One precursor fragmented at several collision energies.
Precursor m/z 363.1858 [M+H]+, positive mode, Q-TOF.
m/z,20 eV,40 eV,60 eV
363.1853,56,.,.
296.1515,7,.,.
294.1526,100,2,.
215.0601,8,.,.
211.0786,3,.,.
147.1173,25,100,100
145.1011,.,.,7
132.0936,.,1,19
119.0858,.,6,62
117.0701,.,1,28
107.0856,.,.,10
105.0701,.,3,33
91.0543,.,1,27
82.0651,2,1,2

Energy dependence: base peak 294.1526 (C16H24NO2S+) at low CE -> 147.1173 (C11H15+) at high CE.
Question: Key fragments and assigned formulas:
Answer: 294.1526 C16H24NO2S+; 147.1173 C11H15+; 132.0936 C10H12+
Question: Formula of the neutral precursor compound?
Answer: C18H26N4O2S
Question: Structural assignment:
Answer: Cc1c(C)c(C)c(S(=O)(=O)N2CCCC(n3cncn3)C2)c(C)c1C
